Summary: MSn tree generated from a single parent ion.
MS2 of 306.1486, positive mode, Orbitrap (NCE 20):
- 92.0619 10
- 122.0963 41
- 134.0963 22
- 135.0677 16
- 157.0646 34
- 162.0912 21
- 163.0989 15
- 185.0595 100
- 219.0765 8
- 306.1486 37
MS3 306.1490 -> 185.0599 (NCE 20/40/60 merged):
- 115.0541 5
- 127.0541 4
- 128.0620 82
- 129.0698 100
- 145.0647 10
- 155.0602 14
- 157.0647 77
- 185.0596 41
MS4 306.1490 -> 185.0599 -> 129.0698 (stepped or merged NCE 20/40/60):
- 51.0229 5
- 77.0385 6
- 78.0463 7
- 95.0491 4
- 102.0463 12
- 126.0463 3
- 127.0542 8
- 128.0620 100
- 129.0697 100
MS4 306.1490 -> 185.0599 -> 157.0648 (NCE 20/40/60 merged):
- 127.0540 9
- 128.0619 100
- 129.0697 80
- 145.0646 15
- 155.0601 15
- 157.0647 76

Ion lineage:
C20H20NO2+ -(C8H11N)-> C12H9O2+ -(C2O2)-> C10H9+
C20H20NO2+ -(C8H11N)-> C12H9O2+ -(CO)-> C11H9O+
{"adduct": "[M+H]+", "formula": "C20H19NO2", "smiles": "CCN(C(=O)COc1cccc2ccccc12)c1ccccc1"}
